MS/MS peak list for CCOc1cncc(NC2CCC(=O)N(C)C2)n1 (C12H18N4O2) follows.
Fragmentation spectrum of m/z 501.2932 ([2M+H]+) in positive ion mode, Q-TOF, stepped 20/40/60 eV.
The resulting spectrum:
mz,intensity
98.0610,28
126.0662,32
154.0994,27
164.0814,51
178.1004,76
195.1265,21
205.1099,47
206.0940,104
251.1512,999
Ion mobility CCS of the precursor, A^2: 208.4
